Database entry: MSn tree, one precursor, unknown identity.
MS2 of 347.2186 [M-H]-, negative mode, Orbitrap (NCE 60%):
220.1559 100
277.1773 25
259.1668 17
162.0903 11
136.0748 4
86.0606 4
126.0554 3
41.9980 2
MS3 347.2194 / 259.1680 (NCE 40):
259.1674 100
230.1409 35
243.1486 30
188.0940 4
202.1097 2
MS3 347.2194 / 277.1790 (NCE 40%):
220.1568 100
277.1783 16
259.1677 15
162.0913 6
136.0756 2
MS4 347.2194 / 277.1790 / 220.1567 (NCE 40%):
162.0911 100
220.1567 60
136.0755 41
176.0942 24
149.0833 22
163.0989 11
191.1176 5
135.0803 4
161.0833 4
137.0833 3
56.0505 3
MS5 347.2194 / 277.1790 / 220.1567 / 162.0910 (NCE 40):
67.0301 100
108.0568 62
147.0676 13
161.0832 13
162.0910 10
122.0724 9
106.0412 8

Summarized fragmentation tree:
C17H27N6O2-, minus C4H8O2 gives C13H19N6-
C17H27N6O2-, minus C4H6O gives C13H21N6O-, minus C2H3NO gives C11H18N5-, minus C3H8N gives C8H10N4-
formula: C17H28N6O2
smiles: CCCC(=O)NCC(=O)Nc1c(C)nc(N2CCN(C)CC2)nc1C
